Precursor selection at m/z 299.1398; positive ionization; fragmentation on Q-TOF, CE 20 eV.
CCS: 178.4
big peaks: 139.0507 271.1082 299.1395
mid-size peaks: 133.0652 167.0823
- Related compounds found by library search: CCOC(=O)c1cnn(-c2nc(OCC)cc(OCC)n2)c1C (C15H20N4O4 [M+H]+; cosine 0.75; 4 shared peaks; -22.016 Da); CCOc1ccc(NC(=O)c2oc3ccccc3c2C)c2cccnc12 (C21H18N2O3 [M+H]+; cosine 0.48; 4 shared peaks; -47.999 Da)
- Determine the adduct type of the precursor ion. [M+H]+
- Candidate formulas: C10H24ClN4O2P (-0.1 ppm), C14H19FN2O4 (-1.2 ppm), C8H20FN6O3P (+2.2 ppm), C17H18N2O3 (+2.6 ppm), C12H24FO5P (-6.8 ppm); 33 CHNOPSFCl formulas within 10 ppm
- So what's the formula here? C17H18N2O3
- Main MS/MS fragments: 271.1082 C15H15N2O3+; 167.0823 C8H11N2O2+; 139.0507 C6H7N2O2+; 133.0652 C9H9O+
- Unsaturation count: 10
- Report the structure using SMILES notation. CCOc1ccc(C(=O)NC2CCOc3ccccc32)cn1
